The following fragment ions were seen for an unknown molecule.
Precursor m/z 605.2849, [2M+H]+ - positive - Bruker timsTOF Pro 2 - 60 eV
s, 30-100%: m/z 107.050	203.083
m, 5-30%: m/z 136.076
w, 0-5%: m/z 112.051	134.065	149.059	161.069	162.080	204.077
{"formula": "C15H18N4O3", "rdbe": "9", "smiles": "c1cccc(OC)c1C(NC(=O)NC1CC1)c1noc(C)n1", "name": "3-cyclopropyl-1-[(2-methoxyphenyl)(5-methyl-1,2,4-oxadiazol-3-yl)methyl]urea"}
